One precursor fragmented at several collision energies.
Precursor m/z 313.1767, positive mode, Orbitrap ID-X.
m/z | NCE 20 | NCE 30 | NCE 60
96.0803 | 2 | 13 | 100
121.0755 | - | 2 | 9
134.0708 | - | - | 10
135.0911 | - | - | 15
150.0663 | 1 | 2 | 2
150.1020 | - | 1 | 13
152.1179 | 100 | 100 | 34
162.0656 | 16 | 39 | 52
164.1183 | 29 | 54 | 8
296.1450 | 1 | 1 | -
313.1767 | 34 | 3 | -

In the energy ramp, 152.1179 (C8H14N3+) starts as the base peak and 96.0803 (C6H10N+) ends as it.
Question: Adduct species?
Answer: [M+H]+
Question: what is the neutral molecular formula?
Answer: C16H20N6O
Question: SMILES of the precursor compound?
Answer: COc1ccc2[nH]c(CN3CCC(c4ncc[nH]4)CC3)nc2n1
